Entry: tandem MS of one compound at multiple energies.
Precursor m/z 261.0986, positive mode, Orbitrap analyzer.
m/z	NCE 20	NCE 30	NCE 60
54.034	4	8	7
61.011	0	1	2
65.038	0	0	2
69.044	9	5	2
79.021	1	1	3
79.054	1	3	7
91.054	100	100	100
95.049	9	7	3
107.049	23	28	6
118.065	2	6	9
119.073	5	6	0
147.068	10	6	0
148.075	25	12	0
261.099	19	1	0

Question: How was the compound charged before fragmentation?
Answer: [M+H]+
Question: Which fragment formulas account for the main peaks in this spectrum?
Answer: 148.075 C9H10NO+; 91.054 C7H7+
Question: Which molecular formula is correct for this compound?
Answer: C12H12N4O3
Question: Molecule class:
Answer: Organic 1,3-dipolar compounds > Allyl-type 1,3-dipolar organic compounds > Organic nitro compounds
Question: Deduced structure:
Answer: O=C(Cn1ccnc1[N+](=O)[O-])NCc1ccccc1
Question: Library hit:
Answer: Benznidazole
